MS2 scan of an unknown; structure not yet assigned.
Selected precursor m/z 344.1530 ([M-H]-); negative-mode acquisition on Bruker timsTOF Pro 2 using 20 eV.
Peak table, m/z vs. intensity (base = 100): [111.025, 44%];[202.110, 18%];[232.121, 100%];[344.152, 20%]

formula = C17H20FN5O2
smiles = CC(C)c1cc(NCC(O)COc2cccc(F)c2)n2ncnc2n1
